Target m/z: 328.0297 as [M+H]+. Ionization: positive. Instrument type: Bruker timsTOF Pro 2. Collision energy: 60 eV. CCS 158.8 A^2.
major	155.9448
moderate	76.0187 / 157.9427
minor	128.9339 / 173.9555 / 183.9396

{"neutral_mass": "327.0219", "precursor_ion": "C12H15BrN3O3+", "fragments": "155.9448 C5H3BrN+; 76.0187 C5H2N+", "formula": "C12H14BrN3O3", "smiles": "NC(=O)C1(O)CCCN(C(=O)c2ncccc2Br)C1"}
